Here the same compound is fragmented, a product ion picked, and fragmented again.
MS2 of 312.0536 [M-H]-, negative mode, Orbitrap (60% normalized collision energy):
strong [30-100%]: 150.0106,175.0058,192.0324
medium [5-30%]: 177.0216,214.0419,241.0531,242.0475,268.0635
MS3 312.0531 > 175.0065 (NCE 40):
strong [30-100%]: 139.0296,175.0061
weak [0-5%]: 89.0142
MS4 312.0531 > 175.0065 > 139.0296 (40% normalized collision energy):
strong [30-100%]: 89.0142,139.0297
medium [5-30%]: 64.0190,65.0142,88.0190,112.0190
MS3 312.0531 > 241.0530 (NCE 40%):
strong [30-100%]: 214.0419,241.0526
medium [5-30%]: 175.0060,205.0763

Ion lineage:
C16H11ClN3O2- -(C7H7NO2)-> C9H4ClN2- -(ClH)-> C9H3N2-
Formula	C16H12ClN3O2
Smiles	Nc1c(-c2ccc(Cl)cc2)cnn1-c1ccc(C(=O)O)cc1
Name	4-[5-amino-4-(4-chlorophenyl)-1H-pyrazol-1-yl]benzoic acid
